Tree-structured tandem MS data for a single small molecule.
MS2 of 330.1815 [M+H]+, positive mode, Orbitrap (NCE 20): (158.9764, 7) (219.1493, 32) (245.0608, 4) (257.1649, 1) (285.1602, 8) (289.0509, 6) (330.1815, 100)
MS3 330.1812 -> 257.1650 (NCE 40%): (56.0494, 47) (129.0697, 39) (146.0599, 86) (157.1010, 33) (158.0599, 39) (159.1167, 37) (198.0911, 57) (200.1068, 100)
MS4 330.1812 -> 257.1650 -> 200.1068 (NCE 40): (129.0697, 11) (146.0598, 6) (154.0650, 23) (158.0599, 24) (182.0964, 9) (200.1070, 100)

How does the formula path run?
C18H24N3O3+ -(C2H3NO2)-> C16H21N2O+ -(C3H7N)-> C13H14NO+
{"formula": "C18H23N3O3", "name": "Lenalidomide-C5-NH2", "smiles": "NCCCCCc1cccc2c1CN(C1CCC(=O)NC1=O)C2=O"}
